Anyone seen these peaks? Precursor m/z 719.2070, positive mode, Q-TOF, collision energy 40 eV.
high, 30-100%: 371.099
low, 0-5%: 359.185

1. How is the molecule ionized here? [2M+Na]+
2. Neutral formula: C15H16F4N2O3
